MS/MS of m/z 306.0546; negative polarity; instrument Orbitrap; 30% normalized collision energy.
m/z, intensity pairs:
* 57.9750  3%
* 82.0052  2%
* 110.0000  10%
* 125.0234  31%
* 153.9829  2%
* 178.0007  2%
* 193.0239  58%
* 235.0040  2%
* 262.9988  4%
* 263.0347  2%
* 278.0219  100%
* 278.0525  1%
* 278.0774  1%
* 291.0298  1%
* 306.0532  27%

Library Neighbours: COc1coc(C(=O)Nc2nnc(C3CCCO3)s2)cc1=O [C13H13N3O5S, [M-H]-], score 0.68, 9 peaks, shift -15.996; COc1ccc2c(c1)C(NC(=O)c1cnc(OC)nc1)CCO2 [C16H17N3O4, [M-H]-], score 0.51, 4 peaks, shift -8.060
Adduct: [M-H]-
Neutral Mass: 307.0627
Candidate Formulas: C9H17F3NO3PS (0.0 ppm), C16H9F4NO (-0.5 ppm), C10H17ClF3NO2S (-0.6 ppm), C16H10ClN5 (-1.9 ppm), C13H13N3O4S (-2.6 ppm); 29 CHNOPSFCl formulas within 5 ppm
Formula: C13H13N3O4S
Groups: amide; methoxy
Smiles: COc1coc(C(=O)Nc2nnc(C3CCC3)s2)cc1=O
Name: N-(5-cyclobutyl-1,3,4-thiadiazol-2-yl)-5-methoxy-4-oxo-4H-pyran-2-carboxamide
